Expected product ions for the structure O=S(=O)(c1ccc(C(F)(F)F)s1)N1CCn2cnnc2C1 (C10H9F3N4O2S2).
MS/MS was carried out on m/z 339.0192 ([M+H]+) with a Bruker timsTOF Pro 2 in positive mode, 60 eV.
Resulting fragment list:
S > 30 %: 96.0561	97.0638	123.0668 | M 5–30 %: 70.0405	82.0406	83.0483	109.0515 | W ≤ 5 %: 69.0328	69.0452	95.0357	132.9917	138.9831
CCS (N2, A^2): 170.8
